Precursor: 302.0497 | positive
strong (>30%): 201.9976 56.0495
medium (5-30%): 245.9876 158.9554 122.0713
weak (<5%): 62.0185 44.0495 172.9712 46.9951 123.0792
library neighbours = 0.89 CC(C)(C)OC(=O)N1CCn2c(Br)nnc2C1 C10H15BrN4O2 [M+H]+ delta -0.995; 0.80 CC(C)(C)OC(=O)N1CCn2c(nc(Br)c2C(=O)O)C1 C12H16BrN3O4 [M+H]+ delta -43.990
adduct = [M+H]+
neutral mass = 301.0426
formula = C11H16BrN3O2
precursor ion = C11H17BrN3O2+
fragments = 245.9876 C7H9BrN3O2+; 201.9976 C6H9BrN3+; 158.9554 C4H4BrN2+; 122.0713 C6H8N3+; 56.0495 C3H6N+
smiles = CC(C)(C)OC(=O)N1CCn2c(Br)cnc2C1
instrument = Orbitrap ID-X
collision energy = NCE 60
